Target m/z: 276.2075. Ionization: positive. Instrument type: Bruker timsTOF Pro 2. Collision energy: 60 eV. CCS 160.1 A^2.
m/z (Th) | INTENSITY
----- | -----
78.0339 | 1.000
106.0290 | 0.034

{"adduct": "[M+H]+", "formula": "C16H25N3O", "smiles": "CCN(CC)CC1CCN(C(=O)c2ccccn2)CC1"}
